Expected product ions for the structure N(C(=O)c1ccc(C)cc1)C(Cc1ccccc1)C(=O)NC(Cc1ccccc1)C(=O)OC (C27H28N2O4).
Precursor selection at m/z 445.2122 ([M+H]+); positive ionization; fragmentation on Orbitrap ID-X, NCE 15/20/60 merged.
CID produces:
# 30-100%
119.0489	180.1020	238.1226	266.1176
# 5-30%
120.0805
# 0-5%
91.0539	109.0644
